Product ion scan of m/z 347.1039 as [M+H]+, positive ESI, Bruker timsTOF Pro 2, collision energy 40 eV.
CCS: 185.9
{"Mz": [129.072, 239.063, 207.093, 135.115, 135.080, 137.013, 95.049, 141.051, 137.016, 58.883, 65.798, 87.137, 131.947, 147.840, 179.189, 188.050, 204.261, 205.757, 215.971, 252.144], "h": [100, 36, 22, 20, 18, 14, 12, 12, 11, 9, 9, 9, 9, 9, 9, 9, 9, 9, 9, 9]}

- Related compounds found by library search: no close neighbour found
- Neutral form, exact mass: 346.0963
- Formula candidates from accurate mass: C15H17F3N2O2S (+1.0 ppm), C13H24Cl2O6 (+4.7 ppm), C15H12F2N6O2 (-6.8 ppm); 101 CHNOPSFCl formulas within 10 ppm
- Neutral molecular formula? C15H17F3N2O2S
- Proposed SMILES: CN(C(C)(C#N)C1CC1)S(=O)(=O)c1ccc(CC(F)(F)F)cc1
